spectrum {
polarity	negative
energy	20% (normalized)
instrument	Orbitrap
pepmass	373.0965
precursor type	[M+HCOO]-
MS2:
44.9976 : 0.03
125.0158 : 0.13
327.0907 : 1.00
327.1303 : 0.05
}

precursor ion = C19H18ClN2O4-
neutral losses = CH2O2 (formic acid from the adduct) to 327.0907
formula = C18H17ClN2O2
groups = amide, benzene ring, aryl chloride
smiles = CC(=O)N1CCc2ccc(NC(=O)Cc3ccc(Cl)cc3)cc21
